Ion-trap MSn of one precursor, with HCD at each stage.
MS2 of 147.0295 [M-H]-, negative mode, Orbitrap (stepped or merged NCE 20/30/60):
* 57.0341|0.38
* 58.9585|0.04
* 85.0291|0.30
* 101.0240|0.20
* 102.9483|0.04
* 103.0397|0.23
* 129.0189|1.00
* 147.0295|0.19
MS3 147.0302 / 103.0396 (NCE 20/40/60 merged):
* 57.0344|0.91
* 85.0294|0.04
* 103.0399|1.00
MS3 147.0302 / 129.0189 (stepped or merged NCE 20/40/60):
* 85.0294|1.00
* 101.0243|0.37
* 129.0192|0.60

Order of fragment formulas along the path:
C5H7O5-, minus CO2 gives C4H7O3-
C5H7O5-, minus H2O gives C5H5O4-
Formula	C5H8O5
Class	Hydroxy acids and derivatives / Short-chain hydroxy acids and derivatives
Name	(2S)-2-hydroxypentanedioic acid
Smiles	O=C(O)CCC(O)C(=O)O
